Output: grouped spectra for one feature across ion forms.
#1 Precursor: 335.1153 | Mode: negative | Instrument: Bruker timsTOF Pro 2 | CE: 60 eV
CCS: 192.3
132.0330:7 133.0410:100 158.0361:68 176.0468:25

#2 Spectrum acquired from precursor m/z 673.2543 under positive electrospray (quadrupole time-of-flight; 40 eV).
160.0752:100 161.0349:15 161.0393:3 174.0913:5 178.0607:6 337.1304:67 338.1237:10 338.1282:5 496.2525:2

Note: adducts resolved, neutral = 336.1226 from 335.1153 as [M-H]-; 336.1235 from 673.2543 as [2M+H]+.
1. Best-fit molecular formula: C18H16N4O3
2. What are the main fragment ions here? from the [2M+H]+ precursor, 337.1304 C18H17N4O3+; 178.0607 C8H8N3O2+; 161.0349 C8H5N2O2+; 160.0752 C10H10NO+
3. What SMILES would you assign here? O=C(NC1CC(=O)N(c2ccccc2)C1)c1ccc2[nH]c(=O)[nH]c2c1
